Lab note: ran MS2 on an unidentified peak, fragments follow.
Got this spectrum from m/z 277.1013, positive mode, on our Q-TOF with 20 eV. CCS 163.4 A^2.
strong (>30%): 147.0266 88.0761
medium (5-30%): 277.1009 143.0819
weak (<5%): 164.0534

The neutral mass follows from [M+H]+ as 277.1013 - 1.0073 = 276.0940 Da.
Formula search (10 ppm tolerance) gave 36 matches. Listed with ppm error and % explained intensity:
C11H17FN2O3S -1.3 ppm, 29%
C8H15F3N2O5 +2.6 ppm, 94%
C14H16N2O2S +2.8 ppm, 100%
C7H13FN8OS +8.4 ppm, 95%
Taking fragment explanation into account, C14H16N2O2S ranks highest (+2.8 ppm; RDBE 8).
Fragments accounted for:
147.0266 C9H7S+, loss of C5H10N2O2
143.0819 C6H11N2O2+, loss of C8H6S
88.0761 C4H10NO+, loss of C10H7NOS
Substructures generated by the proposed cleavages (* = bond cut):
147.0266 *Cc1cc2ccccc2s1
143.0819 *CNC(=O)NC1CC(O)C1
88.0761 *NC1CC(O)C1
The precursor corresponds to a C14H16N2O2S species with structure O=C(NCc1cc2ccccc2s1)NC1CC(O)C1.
